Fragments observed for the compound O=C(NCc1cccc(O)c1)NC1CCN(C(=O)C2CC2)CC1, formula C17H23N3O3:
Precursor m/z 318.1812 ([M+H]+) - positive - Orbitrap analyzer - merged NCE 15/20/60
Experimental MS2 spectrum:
above 30% of base peak: 69.033 [C4H5O+], 84.080 [C5H10N+], 107.049 [C7H7O+], 169.134 [C9H17N2O+], 195.113 [C10H15N2O2+]. 5-30%: 124.076 [C7H10NO+], 152.107 [C9H14NO+], 318.182 [C17H24N3O3+].
